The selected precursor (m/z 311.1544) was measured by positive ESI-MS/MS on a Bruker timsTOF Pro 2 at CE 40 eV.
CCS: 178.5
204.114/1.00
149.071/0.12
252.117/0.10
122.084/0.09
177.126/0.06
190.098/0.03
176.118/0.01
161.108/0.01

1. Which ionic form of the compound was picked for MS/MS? [M+H]+
2. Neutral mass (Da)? 310.1463
3. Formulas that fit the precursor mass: C22H18N2 (+0.4 ppm), C14H22N4O2S (+2.5 ppm), C11H20F6N2O (-2.8 ppm), C21H23Cl (-5.5 ppm), C10H22N4O7 (-5.6 ppm); 29 CHNOPSFCl formulas within 10 ppm
4. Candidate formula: C14H22N4O2S
5. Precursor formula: C14H23N4O2S+
6. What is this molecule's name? (2S)-2-({5H,6H,7H,8H-imidazo[1,2-a]pyridin-3-yl}formamido)-N-methyl-4-(methylsulfanyl)butanamide
7. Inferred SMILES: CNC(=O)C(CCSC)NC(=O)c1cnc2n1CCCC2
